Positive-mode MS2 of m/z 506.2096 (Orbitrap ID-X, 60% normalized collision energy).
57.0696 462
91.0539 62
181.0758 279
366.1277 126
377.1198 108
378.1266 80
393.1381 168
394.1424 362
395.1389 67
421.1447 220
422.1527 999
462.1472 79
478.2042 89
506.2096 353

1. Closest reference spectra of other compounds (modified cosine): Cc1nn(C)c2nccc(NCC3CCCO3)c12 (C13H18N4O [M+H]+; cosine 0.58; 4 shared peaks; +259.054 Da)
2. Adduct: [M+H]+
3. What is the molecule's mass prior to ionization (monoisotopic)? 505.2026
4. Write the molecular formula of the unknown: C29H24FN7O
5. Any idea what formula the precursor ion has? C29H25FN7O+
6. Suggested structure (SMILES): CC(C)CC(=O)Nc1cncc(-c2ccc3[nH]nc(-c4nc5c(-c6cccc(F)c6)cncc5[nH]4)c3c2)c1
7. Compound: Adavivint
